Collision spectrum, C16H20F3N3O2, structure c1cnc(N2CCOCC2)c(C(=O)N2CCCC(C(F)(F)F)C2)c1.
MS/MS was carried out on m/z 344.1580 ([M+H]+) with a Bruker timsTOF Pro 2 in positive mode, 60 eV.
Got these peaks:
161.072 ... 999
92.050 ... 626 <C6H6N+>
133.077 ... 615 <C8H9N2+>
145.076 ... 448 <C9H9N2+>
78.034 ... 230 <C5H4N+>
116.050 ... 209
117.057 ... 206 <C8H7N+>
118.053 ... 205 <C7H6N2+>
119.061 ... 174 <C7H7N2+>
91.054 ... 172
106.066 ... 130
133.040 ... 123 <C7H5N2O+>
Collision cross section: 173.6
